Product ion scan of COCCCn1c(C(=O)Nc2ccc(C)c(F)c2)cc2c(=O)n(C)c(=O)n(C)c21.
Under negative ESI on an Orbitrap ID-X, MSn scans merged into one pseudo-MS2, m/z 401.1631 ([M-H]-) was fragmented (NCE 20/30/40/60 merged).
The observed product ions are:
178.0620: 100 <C8H8N3O2->
163.0387: 51
134.0360: 22
329.1049: 15
91.0302: 8
369.1366: 6 <C19H18FN4O3->
401.1621: 5 <C20H22FN4O4->
106.0173: 5
164.0879: 4
134.0123: 4
121.0409: 3
93.0459: 2
